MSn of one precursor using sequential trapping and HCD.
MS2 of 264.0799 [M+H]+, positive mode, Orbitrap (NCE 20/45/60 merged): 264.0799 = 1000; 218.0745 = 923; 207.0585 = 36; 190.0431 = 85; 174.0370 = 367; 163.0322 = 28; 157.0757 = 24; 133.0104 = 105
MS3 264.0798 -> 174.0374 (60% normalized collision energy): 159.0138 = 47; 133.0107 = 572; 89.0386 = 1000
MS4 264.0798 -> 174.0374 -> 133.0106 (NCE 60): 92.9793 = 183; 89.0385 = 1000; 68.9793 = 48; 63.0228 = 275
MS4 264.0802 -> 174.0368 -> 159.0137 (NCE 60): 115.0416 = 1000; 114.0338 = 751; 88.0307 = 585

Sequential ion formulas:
C12H14N3O2S+ -(C2H6N2O2)-> C10H8NS+ -(C2H3N)-> C8H5S+
C12H14N3O2S+ -(C2H6N2O2)-> C10H8NS+ -(CH3)-> C9H5NS+
What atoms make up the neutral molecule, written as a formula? C12H13N3O2S
Identify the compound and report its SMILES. O=C(O)CNc1ncnc2sc3c(c12)CCCC3
